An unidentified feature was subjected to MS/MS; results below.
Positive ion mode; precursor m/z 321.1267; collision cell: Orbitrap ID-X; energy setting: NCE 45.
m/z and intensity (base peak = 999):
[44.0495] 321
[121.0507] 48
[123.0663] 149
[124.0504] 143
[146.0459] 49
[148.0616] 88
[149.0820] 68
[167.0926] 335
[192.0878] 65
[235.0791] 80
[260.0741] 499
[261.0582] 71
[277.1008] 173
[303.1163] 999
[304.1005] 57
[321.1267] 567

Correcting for [M+H]+, the parent compound comes out at 321.1267 - 1.0073 = 320.1194 Da.
Mass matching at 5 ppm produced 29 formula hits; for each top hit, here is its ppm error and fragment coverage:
C16H20N2O3S -0.1 ppm, 70%
C10H19F3N2O6 -0.3 ppm, 70%
C14H14F2N6O -0.9 ppm, 100%
C9H20N8OS2 -2.3 ppm, 94%
C11H23F3N2OS2 -3.0 ppm, 72%
Highest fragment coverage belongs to C14H14F2N6O, which deviates by -0.9 ppm and has RDBE 10.
My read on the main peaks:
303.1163 C14H13F2N6+, loss of water (H2O)
277.1008 C12H11F2N6+, loss of C2H4O
260.0741 C12H8F2N5+, loss of C2H7NO
148.0616 C6H6N5+, loss of C8H9F2NO
44.0495 C2H6N+, loss of C12H9F2N5O
Fragmentation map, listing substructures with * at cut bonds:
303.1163 *CCNc1nc(Nc2ccc(F)c(F)c2)nc2c1cnn2C
277.1008 *Nc1nc(Nc2ccc(F)c(F)c2)nc2c1cnn2C
260.0741 *c1nc(Nc2ccc(F)c(F)c2)nc2c1cnn2C
Formula C14H14F2N6O - structure c12nc(Nc3ccc(F)c(F)c3)nc(NCCO)c1cnn2C.
A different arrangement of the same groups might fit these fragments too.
